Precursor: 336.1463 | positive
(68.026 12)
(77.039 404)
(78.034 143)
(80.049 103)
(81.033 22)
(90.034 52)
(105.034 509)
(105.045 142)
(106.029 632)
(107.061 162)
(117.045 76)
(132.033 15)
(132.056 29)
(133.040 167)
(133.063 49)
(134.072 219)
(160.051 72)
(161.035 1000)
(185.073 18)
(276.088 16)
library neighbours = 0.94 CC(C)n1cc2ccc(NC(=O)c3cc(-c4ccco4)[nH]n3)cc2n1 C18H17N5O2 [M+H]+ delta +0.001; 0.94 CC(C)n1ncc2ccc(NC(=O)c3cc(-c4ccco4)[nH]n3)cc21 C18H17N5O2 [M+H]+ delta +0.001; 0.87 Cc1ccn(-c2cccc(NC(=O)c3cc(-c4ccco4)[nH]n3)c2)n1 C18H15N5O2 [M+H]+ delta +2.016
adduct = [M+H]+
candidate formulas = C14H26Cl2F3N (-1.2 ppm), C11H22F4N3O2P (+1.3 ppm), C18H17N5O2 (+2.4 ppm), C13H25F4NS2 (+7.7 ppm); 49 CHNOPSFCl formulas within 10 ppm
formula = C18H17N5O2
precursor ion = C18H18N5O2+
smiles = CC(C)n1ncc2cc(NC(=O)c3cc(-c4ccco4)[nH]n3)ccc21
name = 5-(furan-2-yl)-N-[1-(propan-2-yl)-1H-indazol-5-yl]-1H-pyrazole-3-carboxamide
instrument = Bruker timsTOF Pro 2
collision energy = 60 eV
ccs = 188.0
